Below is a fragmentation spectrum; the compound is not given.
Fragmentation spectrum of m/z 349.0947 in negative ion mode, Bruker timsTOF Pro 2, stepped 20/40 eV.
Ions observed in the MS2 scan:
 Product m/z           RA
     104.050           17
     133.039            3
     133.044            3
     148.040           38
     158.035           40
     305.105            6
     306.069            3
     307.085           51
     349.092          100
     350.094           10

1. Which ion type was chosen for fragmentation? [M-H]-
2. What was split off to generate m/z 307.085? C2H2O
3. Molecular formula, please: C18H14N4O4
4. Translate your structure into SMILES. Cc1nc(-c2cccc(NC(=O)c3cccc4c3oc(=O)n4C)c2)no1
